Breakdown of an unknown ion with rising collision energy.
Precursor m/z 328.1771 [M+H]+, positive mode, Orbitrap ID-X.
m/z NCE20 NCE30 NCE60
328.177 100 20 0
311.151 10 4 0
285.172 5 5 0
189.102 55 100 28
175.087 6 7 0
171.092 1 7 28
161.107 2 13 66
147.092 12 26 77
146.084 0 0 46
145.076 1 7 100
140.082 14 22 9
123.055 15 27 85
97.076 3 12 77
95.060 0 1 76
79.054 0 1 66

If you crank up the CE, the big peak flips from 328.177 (C17H22N5O2+) to 145.076 (C9H9N2+).
Question: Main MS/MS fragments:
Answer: 311.151 C17H19N4O2+; 189.102 C11H13N2O+; 171.092 C11H11N2+; 161.107 C10H13N2+; 147.092 C9H11N2+; 146.084 C9H10N2+; 145.076 C9H9N2+; 140.082 C6H10N3O+
Question: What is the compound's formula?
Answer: C17H21N5O2
Question: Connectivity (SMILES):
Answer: Cn1nccc1C12CCC(C1)C2C(=O)NCCc1cnc(=O)[nH]c1
